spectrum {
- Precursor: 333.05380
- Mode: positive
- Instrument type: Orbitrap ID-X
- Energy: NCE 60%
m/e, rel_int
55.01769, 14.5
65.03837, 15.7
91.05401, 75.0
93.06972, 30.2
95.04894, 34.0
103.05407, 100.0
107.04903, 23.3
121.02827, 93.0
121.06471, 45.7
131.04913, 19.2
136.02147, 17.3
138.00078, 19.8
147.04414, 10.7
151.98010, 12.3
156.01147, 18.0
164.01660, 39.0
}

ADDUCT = [M+H]+
PRECURSOR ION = C15H13N2O5S+
FORMULA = C15H12N2O5S
RDBE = 11
GROUPS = benzene ring, thiophene, pyrimidine
SMILES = c1(=O)c2sccc2n(CC2COc3ccccc3O2)c(=O)n1O
